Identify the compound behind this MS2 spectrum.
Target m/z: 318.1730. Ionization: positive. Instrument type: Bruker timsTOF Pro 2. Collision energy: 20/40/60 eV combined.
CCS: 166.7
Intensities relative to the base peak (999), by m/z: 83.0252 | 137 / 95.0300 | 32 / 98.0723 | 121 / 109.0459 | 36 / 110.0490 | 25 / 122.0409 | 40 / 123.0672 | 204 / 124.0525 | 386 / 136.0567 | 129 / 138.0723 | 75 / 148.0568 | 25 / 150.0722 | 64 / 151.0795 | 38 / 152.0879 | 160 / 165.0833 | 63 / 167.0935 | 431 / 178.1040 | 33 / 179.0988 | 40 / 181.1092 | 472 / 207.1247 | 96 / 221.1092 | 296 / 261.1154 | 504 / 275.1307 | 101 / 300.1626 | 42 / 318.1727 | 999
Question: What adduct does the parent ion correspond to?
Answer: [M+H]+
Question: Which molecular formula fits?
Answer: C16H20FN5O
Question: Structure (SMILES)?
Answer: Cc1nc(C(=O)N2CCN(c3cccc(F)c3)CC2C)n(C)n1
